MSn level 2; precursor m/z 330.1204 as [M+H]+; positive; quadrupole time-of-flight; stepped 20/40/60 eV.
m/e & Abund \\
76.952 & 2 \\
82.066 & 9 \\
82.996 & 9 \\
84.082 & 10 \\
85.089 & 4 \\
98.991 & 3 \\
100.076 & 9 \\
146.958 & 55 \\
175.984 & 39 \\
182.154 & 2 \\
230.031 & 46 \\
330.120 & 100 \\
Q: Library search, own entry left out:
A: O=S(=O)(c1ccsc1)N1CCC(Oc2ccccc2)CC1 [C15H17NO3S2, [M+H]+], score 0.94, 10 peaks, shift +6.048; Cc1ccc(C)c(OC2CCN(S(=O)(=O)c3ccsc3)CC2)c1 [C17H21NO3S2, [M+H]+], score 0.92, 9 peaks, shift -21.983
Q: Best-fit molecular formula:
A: C15H23NO3S2
Q: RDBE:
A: 5
Q: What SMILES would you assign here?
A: O=S(=O)(c1ccsc1)N1CCC(OCC2CCCC2)CC1
